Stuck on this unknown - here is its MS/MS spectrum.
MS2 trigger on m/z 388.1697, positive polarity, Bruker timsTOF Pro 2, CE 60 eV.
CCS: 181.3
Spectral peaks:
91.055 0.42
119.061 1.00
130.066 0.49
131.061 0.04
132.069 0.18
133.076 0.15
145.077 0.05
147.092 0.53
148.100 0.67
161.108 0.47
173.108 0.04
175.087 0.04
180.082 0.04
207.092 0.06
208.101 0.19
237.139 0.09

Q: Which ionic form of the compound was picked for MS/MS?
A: [M+H]+
Q: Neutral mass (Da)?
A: 387.1617
Q: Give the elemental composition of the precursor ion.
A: C20H26N3O3S+
Q: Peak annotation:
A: 161.108 C10H13N2+; 148.100 C9H12N2+; 147.092 C9H11N2+; 133.076 C8H9N2+; 132.069 C8H8N2+; 130.066 C9H8N+; 119.061 C7H7N2+; 91.055 C7H7+
Q: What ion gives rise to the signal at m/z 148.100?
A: C9H12N2+
Q: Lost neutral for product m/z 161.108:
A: C10H13NO3S
Q: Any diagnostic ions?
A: 91.055 = benzyl/tropylium
Q: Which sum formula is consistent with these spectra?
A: C20H25N3O3S
Q: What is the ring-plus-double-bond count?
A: 10
Q: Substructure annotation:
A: amide; aniline nitrogen; sulfonamide; benzene ring
Q: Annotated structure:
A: CC(=O)N1CCCN(Cc2cccc(S(=O)(=O)N(C)C)c2)c2ccccc21
